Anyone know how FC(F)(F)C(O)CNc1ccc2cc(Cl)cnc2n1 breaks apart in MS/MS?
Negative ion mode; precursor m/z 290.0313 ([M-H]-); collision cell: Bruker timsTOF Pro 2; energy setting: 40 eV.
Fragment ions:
{"masses": [68.9966, 129.0455, 156.0569, 157.0409, 158.0354, 163.0061, 178.0172, 184.0515, 192.0333, 202.0175, 218.0123, 220.0285],
 "heights": [7, 41, 100, 4, 6, 9, 8, 5, 63, 8, 3, 20],
 "ann": ["CF3-", "C8H5N2-", "C9H6N3-", "", "", "C8H4ClN2-", "C8H5ClN3-", "C10H6N3O-", "C9H7ClN3-", "C10H5ClN3-", "", "C10H7ClN3O-"]}
